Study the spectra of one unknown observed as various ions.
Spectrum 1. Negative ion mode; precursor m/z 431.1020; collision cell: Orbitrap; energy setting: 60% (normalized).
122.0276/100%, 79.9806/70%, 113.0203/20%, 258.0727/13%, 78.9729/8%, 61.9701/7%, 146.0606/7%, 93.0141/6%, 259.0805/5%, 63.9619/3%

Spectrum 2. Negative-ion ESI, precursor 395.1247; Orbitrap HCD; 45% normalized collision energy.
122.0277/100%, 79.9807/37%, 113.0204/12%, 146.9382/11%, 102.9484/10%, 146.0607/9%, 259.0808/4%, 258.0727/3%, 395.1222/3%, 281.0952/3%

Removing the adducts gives 396.1326 from 431.1020 as [M+Cl]-; 396.1320 from 395.1247 as [M-H]-.
{"formula": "C19H22F2N2O3S", "fragments": "from the [M-H]- precursor, 281.0952 C13H17N2O3S-, 146.0607 C9H8NO-, 122.0277 C3H8NO2S-, 113.0204 C6H3F2-, 79.9807 H2NO2S-", "class": "Anilides", "smiles": "CC(CNS(=O)(=O)C(C)C)c1ccc(NC(=O)c2cc(F)cc(F)c2)cc1"}
